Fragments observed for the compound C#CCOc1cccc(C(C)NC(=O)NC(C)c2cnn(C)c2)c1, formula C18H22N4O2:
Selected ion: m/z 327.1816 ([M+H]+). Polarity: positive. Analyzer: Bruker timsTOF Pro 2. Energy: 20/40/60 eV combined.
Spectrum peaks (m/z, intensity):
[
82.0656 = 2
83.0611 = 12
91.0546 = 4
109.0765 = 100
124.0873 = 10
136.0761 = 8
152.0826 = 11
159.0808 = 10
219.1137 = 3
245.1297 = 3
327.1823 = 54
]
CCS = 170.7
